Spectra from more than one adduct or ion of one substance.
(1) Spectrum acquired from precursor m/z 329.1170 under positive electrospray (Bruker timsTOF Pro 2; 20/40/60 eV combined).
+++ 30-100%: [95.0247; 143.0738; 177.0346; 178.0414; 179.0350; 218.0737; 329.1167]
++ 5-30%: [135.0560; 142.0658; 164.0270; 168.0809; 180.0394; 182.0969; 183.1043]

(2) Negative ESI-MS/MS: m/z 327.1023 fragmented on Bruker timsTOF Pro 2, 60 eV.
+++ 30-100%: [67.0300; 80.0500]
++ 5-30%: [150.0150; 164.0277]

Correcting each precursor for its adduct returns 328.1097 from 329.1170 as [M+H]+, 328.1096 from 327.1023 as [M-H]-.
1. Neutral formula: C17H17ClN4O
2. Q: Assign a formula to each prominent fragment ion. from the [M+H]+ precursor, 178.0414 C10H9ClN+; 143.0738 C10H9N+; 142.0658 C10H8N+; 135.0560 C7H7N2O+; 95.0247 C4H3N2O+
3. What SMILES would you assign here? C1CC1n1nccc1C(=O)NCCc1c[nH]c2ccc(Cl)cc12
4. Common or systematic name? N-[2-(5-chloro-1H-indol-3-yl)ethyl]-1-cyclopropyl-1H-pyrazole-5-carboxamide
